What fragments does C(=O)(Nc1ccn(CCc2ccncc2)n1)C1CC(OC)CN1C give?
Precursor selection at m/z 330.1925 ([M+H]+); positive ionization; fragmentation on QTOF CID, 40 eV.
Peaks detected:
dominant: 82.066 [C5H8N+], 106.066 [C7H8N+], 114.092 [C6H12NO+]
